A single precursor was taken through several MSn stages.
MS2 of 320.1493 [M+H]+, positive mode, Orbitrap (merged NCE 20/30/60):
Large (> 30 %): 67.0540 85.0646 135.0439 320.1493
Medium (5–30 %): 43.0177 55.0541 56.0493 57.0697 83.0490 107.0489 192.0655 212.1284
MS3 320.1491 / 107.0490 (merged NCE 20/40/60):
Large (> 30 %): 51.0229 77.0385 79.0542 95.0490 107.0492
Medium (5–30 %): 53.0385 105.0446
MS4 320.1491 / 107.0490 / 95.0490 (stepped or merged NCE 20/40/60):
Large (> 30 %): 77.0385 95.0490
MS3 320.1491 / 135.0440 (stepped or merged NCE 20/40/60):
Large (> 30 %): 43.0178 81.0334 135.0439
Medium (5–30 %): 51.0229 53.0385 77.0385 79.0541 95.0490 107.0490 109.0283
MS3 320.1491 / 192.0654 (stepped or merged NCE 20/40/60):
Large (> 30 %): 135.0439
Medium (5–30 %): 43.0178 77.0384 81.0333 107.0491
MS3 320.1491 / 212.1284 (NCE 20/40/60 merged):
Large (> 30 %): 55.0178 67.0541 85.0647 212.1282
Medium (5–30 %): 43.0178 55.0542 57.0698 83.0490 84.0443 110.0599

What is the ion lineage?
C17H22NO5+, minus C10H15NO4 gives C7H7O+, minus C gives C6H7O+
C17H22NO5+, minus C9H15NO3 gives C8H7O2+
C17H22NO5+, minus C7H12O2 gives C10H10NO3+
C17H22NO5+, minus C6H4O2 gives C11H18NO3+
Q: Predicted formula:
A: C17H21NO5
Q: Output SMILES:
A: O=C(C1COc2ccccc2O1)N1CC(OCC2CCOC2)C1
